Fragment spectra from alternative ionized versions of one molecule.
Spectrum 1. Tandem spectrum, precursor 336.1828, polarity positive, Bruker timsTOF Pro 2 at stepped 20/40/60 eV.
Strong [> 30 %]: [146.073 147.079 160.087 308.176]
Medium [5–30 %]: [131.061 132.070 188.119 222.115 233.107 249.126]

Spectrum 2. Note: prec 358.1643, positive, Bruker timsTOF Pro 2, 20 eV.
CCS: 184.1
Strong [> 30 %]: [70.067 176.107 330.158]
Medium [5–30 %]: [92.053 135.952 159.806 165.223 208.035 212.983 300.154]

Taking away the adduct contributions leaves 335.1755 from 336.1828 as [M+H]+, 335.1751 from 358.1643 as [M+Na]+.
Which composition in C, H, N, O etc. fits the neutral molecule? C19H21N5O. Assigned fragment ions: from the [M+H]+ precursor, 147.079 C10H11O+. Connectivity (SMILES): Cc1ccc(-n2nnnc2N2CCCOC(c3ccccc3)C2)cc1.
